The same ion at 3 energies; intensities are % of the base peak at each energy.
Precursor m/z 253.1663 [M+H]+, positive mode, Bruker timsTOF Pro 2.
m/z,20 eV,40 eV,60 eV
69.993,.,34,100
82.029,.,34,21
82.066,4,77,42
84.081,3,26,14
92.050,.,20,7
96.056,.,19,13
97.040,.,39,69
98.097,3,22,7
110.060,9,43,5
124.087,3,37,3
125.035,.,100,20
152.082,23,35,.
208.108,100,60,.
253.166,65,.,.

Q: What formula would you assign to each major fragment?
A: 208.108 C10H14N3O2+, 152.082 C7H10N3O+, 125.035 C5H5N2O2+, 124.087 C6H10N3+, 110.060 C6H8NO+, 98.097 C6H12N+, 97.040 C4H5N2O+, 96.056 C4H6N3+
Q: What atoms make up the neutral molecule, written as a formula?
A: C12H20N4O2
Q: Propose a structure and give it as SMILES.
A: CCc1nc(C(=O)N2CCCC(N(C)C)C2)no1
